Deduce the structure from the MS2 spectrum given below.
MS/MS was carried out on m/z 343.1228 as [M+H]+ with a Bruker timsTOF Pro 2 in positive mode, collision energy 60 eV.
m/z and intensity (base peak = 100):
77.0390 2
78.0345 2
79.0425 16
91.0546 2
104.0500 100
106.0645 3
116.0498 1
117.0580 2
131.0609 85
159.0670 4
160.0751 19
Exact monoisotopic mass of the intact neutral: 342.1150. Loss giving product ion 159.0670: C9H12O2S. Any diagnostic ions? 91.0546 = benzyl/tropylium. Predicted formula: C17H18N4O2S. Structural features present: sulfonamide, benzene ring, pyridine, pyrazole. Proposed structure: CC(CS(=O)(=O)Nc1cc(-c2ccncc2)n[nH]1)c1ccccc1.
